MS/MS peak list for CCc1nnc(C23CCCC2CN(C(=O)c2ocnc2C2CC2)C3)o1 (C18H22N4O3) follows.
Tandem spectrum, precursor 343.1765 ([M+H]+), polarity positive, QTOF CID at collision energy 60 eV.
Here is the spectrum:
large [>30%]	77.0397; 80.0511 [C5H6N+]; 91.0551 [C7H7+]; 93.0709 [C7H9+]; 97.0405 [C4H5N2O+]; 108.0452 [C6H6NO+]
medium [5-30%]	79.0558 [C6H7+]; 81.0345; 99.0559 [C4H7N2O+]; 108.0812 [C7H10N+]; 177.1027 [C10H13N2O+]; 178.1036
Collision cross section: 182.3
